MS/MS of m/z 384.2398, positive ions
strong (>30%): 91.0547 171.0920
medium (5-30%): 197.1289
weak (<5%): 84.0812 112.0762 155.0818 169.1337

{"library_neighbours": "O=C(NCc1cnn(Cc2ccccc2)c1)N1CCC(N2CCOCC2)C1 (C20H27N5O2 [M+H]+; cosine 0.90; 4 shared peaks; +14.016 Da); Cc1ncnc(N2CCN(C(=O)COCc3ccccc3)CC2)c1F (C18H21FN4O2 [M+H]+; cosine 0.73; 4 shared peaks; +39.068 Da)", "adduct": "[M+H]+", "formula": "C21H29N5O2", "precursor_ion": "C21H30N5O2+", "fragments": "197.1289 C10H17N2O2+; 171.0920 C11H11N2+; 91.0547 C7H7+; 84.0812 C5H10N+", "diagnostic_ions": "91.0547 = benzyl/tropylium, 84.0812 = tetrahydropyridinium (piperidine type)", "groups": "amide, urea, benzene ring, piperidine, pyrazole", "smiles": "C1CC(C(=O)NC(C)C)CN(C(=O)NCc2cnn(Cc3ccccc3)c2)C1", "instrument": "Bruker timsTOF Pro 2", "collision_energy": "40 eV", "ccs": "199.3"}
